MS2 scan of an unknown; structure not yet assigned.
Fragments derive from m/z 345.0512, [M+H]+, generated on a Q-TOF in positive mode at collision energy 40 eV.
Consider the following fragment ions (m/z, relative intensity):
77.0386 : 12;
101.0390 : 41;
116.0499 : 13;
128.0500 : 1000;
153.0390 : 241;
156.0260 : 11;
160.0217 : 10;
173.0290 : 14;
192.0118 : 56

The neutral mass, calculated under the [M+H]+ assumption, is 345.0512 - 1.0073 = 344.0439 Da.
133 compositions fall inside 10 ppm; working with C17H10F2N2O2S (+2.4 ppm; RDBE 13).
Breaking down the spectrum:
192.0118 C9H6NO2S+, loss of C8H5F2N
128.0500 C9H6N+, loss of C8H5F2NO2S
101.0390 C8H5+, loss of C9H6F2N2O2S
Substructure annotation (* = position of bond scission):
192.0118 *S(=O)(=O)c1cccc2cccnc12
128.0500 *c1cccc2cccnc12
Pretty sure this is C#Cc1cc(F)c(NS(=O)(=O)c2cccc3cccnc23)c(F)c1 - formula checks out as C17H10F2N2O2S.
